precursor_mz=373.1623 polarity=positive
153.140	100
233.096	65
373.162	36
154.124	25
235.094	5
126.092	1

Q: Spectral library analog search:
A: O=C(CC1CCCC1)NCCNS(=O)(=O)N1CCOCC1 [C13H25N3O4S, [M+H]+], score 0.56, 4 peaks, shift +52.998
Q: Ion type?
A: [M+H]+
Q: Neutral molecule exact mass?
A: 372.1541
Q: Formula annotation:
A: C17H28N2O3S2
Q: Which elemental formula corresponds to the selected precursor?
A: C17H29N2O3S2+
Q: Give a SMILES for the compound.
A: C1CCC(=O)N(CCCNS(=O)(=O)c2ccc(C(C)(C)C)s2)CC1
Q: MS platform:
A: Bruker timsTOF Pro 2
Q: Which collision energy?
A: 20 eV
Q: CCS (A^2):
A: 192.2
